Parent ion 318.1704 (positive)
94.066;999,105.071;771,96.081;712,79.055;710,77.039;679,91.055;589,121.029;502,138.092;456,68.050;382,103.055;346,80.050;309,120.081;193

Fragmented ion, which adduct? [M+H]+. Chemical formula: C18H23NO4. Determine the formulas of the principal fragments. 138.092 C8H12NO+, 121.029 C7H5O2+, 120.081 C8H10N+, 105.071 C8H9+, 103.055 C8H7+, 91.055 C7H7+, 79.055 C6H7+, 77.039 C6H5+. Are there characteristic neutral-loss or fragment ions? 77.039 = phenyl. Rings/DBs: 8. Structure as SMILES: N1(CCOc2ccccc2C(=O)O)CC2CC3CC2C1C3OC. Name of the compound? 2-(2-{2-methoxy-4-azatricyclo[4.2.1.0,3,7]nonan-4-yl}ethoxy)benzoic acid. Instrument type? Bruker timsTOF Pro 2. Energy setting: 60 eV. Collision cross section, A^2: 168.4.
